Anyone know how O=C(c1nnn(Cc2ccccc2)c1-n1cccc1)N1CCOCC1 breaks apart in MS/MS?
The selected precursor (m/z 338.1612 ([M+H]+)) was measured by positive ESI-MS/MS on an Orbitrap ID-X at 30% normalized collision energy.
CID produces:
86.060 9 C4H8NO+
88.076 7 C4H10NO+
91.054 100 C7H7+
114.055 3 C5H8NO2+
168.081 4
177.102 2
195.092 5
197.107 4
219.100 11
223.087 6
241.097 4
